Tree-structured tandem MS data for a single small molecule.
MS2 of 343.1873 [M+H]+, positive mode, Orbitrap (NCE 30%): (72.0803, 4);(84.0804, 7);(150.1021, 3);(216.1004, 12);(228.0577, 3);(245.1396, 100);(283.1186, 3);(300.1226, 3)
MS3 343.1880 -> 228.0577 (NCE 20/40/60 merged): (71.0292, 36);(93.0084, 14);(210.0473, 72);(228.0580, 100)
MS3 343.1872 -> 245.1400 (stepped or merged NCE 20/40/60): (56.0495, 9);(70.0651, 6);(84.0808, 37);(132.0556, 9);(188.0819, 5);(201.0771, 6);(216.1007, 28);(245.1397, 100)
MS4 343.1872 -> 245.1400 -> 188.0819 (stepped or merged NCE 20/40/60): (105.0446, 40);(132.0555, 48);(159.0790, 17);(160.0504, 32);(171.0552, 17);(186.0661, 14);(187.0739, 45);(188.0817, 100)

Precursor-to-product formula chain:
C17H23N6O2+ -(C4H6N2O)-> C13H17N4O+ -(C3H7N)-> C10H10N3O+
FORMULA: C17H22N6O2
SMILES: C1CN(C(C)c2nc(CC)no2)CCN1c1cccc2[nH]c(=O)[nH]c12
